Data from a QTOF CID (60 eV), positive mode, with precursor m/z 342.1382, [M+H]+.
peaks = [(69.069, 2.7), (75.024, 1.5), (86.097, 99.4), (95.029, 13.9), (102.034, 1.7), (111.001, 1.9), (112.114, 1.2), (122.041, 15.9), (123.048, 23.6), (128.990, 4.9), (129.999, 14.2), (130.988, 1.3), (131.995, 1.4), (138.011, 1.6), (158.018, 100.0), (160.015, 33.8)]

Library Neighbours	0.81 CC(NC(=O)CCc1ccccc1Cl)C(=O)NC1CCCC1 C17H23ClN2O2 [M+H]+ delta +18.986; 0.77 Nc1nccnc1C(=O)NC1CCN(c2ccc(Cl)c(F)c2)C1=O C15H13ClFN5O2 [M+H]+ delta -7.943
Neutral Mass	341.1306
Formula	C16H21ClFN3O2
Fragments	158.018 C7H6ClFN+; 129.999 C6H4ClF+; 123.048 C7H6FN+; 122.041 C7H5FN+; 86.097 C5H12N+
Smiles	N(CC(=O)NC(C)C(=O)N1CCCCC1)c1ccc(Cl)c(F)c1
Name	2-[(4-chloro-3-fluorophenyl)amino]-N-[1-oxo-1-(piperidin-1-yl)propan-2-yl]acetamide
